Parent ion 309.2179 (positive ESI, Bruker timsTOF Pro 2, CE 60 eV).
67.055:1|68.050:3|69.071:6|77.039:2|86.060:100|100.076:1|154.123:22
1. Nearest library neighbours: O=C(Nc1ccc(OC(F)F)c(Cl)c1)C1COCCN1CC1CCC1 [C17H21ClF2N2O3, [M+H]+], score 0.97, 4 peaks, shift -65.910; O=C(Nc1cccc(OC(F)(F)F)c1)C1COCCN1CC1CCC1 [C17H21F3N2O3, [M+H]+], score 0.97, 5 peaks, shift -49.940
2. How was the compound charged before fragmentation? [M+H]+
3. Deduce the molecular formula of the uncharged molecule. C17H28N2O3
4. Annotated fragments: 154.123 C9H16NO+, 86.060 C4H8NO+, 69.071 C5H9+
5. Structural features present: amide, tertiary amine, morpholine
6. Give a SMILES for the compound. O=C(NC1CC12CCOCC2)C1COCCN1CC1CCC1
7. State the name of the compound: 4-(cyclobutylmethyl)-N-{6-oxaspiro[2.5]octan-1-yl}morpholine-3-carboxamide
